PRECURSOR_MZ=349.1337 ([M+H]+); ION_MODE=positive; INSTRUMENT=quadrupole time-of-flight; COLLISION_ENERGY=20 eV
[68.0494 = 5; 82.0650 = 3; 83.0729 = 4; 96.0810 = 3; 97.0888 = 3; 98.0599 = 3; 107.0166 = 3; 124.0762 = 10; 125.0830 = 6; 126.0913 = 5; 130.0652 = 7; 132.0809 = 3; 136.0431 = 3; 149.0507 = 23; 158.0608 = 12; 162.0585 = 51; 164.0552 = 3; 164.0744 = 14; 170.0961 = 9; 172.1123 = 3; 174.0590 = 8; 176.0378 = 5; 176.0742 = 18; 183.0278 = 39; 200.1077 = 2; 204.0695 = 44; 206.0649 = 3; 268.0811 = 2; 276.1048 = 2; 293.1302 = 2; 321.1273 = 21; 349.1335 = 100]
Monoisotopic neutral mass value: 348.1256. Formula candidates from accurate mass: C16H20N4O3S (+2.3 ppm), C14H25N2O4PS (-2.4 ppm), C19H16F4N2 (+4.2 ppm), C15H25Cl2F3O (+8.5 ppm), C14H19F3N4OS (+9.4 ppm); 86 CHNOPSFCl formulas within 10 ppm. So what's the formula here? C16H20N4O3S. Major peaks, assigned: 204.0695 C8H14NO3S+, 176.0742 C7H14NO2S+, 174.0590 C7H12NO2S+, 164.0744 C6H14NO2S+, 162.0585 C6H12NO2S+, 126.0913 C7H12NO+, 124.0762 C7H10NO+, 68.0494 C4H6N+. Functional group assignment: amide, sulfone, benzene ring. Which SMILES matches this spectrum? CS(=O)(=O)CCN(C(=O)Cn1cc(-c2ccccc2)nn1)C1CC1.
